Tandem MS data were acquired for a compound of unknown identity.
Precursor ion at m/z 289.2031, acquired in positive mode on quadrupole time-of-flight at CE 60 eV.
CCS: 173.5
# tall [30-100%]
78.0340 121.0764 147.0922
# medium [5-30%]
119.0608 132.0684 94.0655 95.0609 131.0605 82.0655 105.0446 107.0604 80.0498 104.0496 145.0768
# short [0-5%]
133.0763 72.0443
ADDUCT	[M+H]+
PRECURSOR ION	C16H25N4O+
FORMULA	C16H24N4O
RDBE	7
GROUPS	amide, tertiary amine, aniline nitrogen, pyridine, piperazine
SMILES	c1(N2CCN(CC(=O)NC3CCCC3)CC2)ccccn1
NAME	N-cyclopentyl-2-[4-(pyridin-2-yl)piperazin-1-yl]acetamide
